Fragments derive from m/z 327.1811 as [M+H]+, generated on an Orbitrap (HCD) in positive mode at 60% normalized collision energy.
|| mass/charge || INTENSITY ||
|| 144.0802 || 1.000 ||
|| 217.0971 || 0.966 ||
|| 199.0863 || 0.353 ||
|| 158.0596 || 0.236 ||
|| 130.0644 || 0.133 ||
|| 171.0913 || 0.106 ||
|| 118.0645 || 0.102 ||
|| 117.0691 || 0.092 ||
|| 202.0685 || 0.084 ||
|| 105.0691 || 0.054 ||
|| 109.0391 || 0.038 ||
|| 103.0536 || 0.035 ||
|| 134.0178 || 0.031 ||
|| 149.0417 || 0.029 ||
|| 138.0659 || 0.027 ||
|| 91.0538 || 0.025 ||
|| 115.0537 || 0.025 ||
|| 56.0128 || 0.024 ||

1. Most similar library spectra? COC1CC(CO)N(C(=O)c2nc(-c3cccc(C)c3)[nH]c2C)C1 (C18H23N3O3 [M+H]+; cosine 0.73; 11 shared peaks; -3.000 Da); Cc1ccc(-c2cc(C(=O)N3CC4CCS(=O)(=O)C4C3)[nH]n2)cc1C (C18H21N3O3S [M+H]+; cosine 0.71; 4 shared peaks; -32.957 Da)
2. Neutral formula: C18H22N4O2
3. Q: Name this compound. 1,6-dimethyl-4-[5-methyl-2-(3-methylphenyl)-1H-imidazole-4-carbonyl]piperazin-2-one
4. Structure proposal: Cc1cccc(-c2nc(C(=O)N3CC(=O)N(C)C(C)C3)c(C)[nH]2)c1
